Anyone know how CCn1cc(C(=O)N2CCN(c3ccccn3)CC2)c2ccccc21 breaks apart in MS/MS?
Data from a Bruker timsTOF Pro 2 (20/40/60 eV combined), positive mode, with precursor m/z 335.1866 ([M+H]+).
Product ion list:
- 30-100%: 172.077 [C11H10NO+]
- 5-30%: 144.045 [C9H6NO+] / 116.050 [C8H6N+]
